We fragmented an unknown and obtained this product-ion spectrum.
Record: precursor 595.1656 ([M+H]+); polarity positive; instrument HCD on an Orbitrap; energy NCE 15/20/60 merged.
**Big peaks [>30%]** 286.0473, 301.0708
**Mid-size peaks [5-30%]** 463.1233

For [M+H]+ the neutral molecule weighs 595.1656 - 1.0073 = 594.1583.
Filtering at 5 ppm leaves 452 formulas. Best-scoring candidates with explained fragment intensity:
C22H35N4O9PS2 0.0 ppm, 100%
C21H28F6N4O7S +0.1 ppm, 100%
C25H32F2O12S +0.1 ppm, 100%
C27H30O15 -0.2 ppm, 100%
C23H26F4N4O10 -0.3 ppm, 100%
Result: C27H30O15 (-0.2 ppm, RDBE 13). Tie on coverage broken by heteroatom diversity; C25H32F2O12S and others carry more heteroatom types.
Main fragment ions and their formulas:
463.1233 C22H23O11+, loss of an anhydropentose (C5H8O4)
301.0708 C16H13O6+, loss of C11H18O9
286.0473 C15H10O6+, loss of C12H21O9
Compound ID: Tectorigenin 7-O-xylosylglucoside; molecular formula C27H30O15; SMILES C1(O)C(Oc2cc3occ(-c4ccc(O)cc4)c(=O)c3c(O)c2OC)OC(COC2OCC(O)C(O)C2O)C(O)C1O
Pathway/superclass/class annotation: Shikimates and Phenylpropanoids; Isoflavonoids
Occurs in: Pueraria montana
